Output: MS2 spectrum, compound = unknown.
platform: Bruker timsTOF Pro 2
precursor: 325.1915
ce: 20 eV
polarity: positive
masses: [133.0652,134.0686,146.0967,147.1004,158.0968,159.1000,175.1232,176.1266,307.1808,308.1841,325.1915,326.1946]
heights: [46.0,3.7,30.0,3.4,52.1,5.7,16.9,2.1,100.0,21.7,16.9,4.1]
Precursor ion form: [M+H]+. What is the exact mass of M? 324.1838. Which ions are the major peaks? 307.1808 C20H23N2O+; 158.0968 C11H12N+; 133.0652 C9H9O+. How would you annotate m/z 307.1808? C20H23N2O+. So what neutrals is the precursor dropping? H2O (water) to 307.1808. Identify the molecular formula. C20H24N2O2. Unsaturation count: 10. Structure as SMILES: Cc1ccc(C(=O)N2CCC(O)(Cc3ccccn3)CC2)cc1C.
